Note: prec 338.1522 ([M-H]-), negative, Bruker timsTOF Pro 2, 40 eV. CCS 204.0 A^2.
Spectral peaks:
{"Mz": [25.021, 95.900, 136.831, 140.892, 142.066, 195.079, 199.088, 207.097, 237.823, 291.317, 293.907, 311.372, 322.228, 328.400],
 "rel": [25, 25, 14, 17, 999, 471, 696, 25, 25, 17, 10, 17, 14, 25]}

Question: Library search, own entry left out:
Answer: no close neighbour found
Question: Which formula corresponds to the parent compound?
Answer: C19H21N3O3
Question: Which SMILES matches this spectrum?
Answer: CCN1CC(C(=O)NCC(=O)Nc2cccc3ccccc23)CC1=O
